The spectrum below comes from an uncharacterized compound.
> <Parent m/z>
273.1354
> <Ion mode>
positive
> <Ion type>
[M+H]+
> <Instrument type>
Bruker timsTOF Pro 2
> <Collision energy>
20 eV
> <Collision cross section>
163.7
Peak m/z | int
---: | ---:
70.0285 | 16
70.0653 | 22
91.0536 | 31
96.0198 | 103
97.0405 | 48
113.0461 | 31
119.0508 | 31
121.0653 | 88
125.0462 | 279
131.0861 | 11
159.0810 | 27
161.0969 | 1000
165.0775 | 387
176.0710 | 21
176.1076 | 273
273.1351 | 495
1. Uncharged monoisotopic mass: 272.1273
2. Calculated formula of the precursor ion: C14H17N4O2+
3. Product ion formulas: 176.1076 C11H14NO+, 165.0775 C7H9N4O+, 161.0969 C11H13O+, 125.0462 C4H5N4O+, 96.0198 C3H2N3O+
4. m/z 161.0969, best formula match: C11H13O+
5. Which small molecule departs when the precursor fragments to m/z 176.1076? C3H3N3O
6. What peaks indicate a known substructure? 91.0536 = benzyl/tropylium, 70.0653 = pyrrolinium (proline/pyrrolidine immonium)
7. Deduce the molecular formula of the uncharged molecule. C14H16N4O2
8. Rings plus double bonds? 9
9. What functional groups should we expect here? amide, methoxy, benzene ring, pyrrolidine
10. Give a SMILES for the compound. COc1ccccc1C1CCN(C(=O)c2c[nH]nn2)C1
